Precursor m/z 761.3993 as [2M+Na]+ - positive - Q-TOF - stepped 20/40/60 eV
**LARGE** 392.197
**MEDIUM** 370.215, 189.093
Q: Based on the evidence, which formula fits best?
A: C21H27N3O3
Q: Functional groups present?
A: amide, benzene ring, pyrazole
Q: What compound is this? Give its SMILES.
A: Cn1cc(C(=O)NC(c2ccc3c(c2)OCCO3)C2CC2)c(C(C)(C)C)n1
